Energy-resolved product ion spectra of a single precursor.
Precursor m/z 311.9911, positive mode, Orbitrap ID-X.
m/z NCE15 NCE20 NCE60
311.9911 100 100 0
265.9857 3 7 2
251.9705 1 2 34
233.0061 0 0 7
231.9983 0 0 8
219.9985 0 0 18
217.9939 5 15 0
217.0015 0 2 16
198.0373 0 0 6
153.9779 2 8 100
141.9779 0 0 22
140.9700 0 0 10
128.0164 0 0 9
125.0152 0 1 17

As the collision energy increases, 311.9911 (C13H11ClNO2S2+) gives way to 153.9779 (C6H4NS2+) as the dominant ion.
Question: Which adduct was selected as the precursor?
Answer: [M+H]+
Question: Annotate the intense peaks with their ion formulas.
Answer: 251.9705 C11H7ClNS2+, 219.9985 C11H7ClNS+, 217.0015 C11H7NS2+, 153.9779 C6H4NS2+, 141.9779 C5H4NS2+, 125.0152 C7H6Cl+
Question: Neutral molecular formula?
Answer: C13H10ClNO2S2
Question: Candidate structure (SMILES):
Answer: O=C(O)CSc1cccnc1Sc1ccc(Cl)cc1
